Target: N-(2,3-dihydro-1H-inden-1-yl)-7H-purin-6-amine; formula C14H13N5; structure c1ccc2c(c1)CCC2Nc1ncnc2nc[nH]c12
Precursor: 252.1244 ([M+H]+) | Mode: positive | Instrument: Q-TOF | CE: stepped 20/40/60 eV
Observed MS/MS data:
136.063 ... 100 [C5H6N5+]
117.071 ... 43 [C9H9+]
115.055 ... 22 [C9H7+]
119.036 ... 21 [C5H3N4+]
91.055 ... 11 [C7H7+]
252.125 ... 7 [C14H14N5+]
92.025 ... 3
